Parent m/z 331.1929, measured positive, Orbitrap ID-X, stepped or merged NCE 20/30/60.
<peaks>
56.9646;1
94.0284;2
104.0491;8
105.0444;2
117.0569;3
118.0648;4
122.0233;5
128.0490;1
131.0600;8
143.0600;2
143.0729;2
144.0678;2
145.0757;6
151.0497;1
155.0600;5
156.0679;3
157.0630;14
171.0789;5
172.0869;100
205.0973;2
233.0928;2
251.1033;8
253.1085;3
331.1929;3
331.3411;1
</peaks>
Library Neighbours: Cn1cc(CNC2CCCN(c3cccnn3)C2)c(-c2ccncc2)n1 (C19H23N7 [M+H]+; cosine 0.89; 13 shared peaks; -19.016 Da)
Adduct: [M+H-H2O]+
Candidate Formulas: C18H33FOS2 (+1.4 ppm), C21H24N4O (+3.4 ppm), C13H25F5N4O (+3.8 ppm); 18 CHNOPSFCl formulas within 5 ppm
Formula: C21H24N4O
Rdbe: 12
Smiles: Cn1cc(CNCC2(O)CCCc3ccccc32)c(-c2ccncc2)n1
